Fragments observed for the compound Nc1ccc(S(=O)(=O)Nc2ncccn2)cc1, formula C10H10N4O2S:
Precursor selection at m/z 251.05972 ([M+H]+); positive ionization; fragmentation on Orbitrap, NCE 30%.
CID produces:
strong (>30%): 92.04913 [C6H6N+] 96.05526 [C4H6N3+] 108.04404 156.01097 [C6H6NO2S+]
medium (5-30%): 94.06480 [C6H8N+] 110.05972 185.08194
weak (<5%): 68.04916 251.05948 [C10H11N4O2S+]
